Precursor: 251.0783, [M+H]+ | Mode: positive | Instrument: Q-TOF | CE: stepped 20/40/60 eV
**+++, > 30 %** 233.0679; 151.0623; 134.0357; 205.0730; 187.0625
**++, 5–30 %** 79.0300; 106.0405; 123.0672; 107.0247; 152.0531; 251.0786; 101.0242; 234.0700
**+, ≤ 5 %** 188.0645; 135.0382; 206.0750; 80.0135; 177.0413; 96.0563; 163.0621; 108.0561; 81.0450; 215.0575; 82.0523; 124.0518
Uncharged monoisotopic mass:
250.0702
Which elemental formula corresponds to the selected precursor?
C10H11N4O4+
Top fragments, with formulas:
233.0679 C10H9N4O3+, 151.0623 C6H7N4O+, 134.0357 C6H4N3O+
Calculated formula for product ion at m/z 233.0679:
C10H9N4O3+
In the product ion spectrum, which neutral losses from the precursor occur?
H2O (water) to 233.0679
Identify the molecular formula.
C10H10N4O4
Unsaturation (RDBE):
8
Contained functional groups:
carboxylic acid, amide, pyridine, imidazole
SMILES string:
O=C(O)CCC(=O)Nc1ccc2[nH]c(=O)[nH]c2n1
